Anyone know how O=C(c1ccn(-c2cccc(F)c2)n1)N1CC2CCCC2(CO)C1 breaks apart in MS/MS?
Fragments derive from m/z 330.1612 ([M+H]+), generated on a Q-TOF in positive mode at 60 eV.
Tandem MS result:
abundant [30-100%]:
134.0408 / 160.0438 / 189.0467
less abundant [5-30%]:
95.0296 / 107.0296 / 114.0343 / 141.0452
low abundance [0-5%]:
133.0377
Ion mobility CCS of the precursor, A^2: 179.6
